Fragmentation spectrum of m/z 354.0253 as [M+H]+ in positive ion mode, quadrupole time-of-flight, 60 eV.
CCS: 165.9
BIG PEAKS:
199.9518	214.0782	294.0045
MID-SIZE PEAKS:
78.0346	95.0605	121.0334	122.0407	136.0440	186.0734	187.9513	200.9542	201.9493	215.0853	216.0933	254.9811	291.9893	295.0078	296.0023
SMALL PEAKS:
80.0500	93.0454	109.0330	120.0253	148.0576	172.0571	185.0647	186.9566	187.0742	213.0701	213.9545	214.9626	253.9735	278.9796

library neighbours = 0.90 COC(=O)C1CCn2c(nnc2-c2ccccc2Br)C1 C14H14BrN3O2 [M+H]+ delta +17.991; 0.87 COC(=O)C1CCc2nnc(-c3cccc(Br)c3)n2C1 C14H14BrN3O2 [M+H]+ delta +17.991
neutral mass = 353.0175
formula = C14H13BrFN3O2
fragments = 294.0045 C12H10BrFN3+; 291.9893 C12H8BrFN3+; 214.0782 C12H9FN3+
rdbe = 9
groups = ester, methoxy, benzene ring, aryl fluoride, aryl bromide
smiles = COC(=O)C1CCn2c(nnc2-c2ccc(F)cc2Br)C1
